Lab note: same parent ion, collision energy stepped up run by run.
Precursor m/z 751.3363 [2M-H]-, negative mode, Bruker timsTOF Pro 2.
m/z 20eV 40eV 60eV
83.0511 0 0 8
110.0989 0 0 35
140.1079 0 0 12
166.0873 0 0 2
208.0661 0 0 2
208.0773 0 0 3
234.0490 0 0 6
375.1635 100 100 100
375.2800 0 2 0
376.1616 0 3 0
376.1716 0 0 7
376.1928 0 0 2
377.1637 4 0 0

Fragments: 375.1635 C19H21F2N4O2-, 140.1079 C8H14NO-, 110.0989 C7H12N-
Formula: C19H22F2N4O2
Smiles: Cn1nc(-c2ccc(F)cc2F)cc1NC(=O)N1CCOCC2(CCC2)C1
Name: N-[3-(2,4-difluorophenyl)-1-methyl-1H-pyrazol-5-yl]-6-oxa-9-azaspiro[3.6]decane-9-carboxamide
